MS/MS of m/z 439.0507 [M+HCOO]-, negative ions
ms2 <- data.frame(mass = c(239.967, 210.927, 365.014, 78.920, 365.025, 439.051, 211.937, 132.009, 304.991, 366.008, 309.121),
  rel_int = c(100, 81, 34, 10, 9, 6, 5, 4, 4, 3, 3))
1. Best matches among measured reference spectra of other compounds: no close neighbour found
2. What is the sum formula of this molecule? C17H19BrN2O4
3. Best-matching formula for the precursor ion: C18H20BrN2O6-
4. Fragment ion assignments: 365.025 C16H16BrNO4-, 365.014 C15H14BrN2O4-, 304.991 C13H10BrN2O2-, 239.967 C9H7BrNO2-, 211.937 C7H3BrNO2-, 78.920 Br-
5. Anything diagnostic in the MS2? 78.920 = bromide
6. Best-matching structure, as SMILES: CCOc1cc(C#N)cc(Br)c1OCC(=O)N1CC(O)(C2CC2)C1
7. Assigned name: 3-bromo-4-[2-(3-cyclopropyl-3-hydroxyazetidin-1-yl)-2-oxoethoxy]-5-ethoxybenzonitrile
8. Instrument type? Bruker timsTOF Pro 2
9. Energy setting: 20/40/60 eV combined
10. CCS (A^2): 192.2
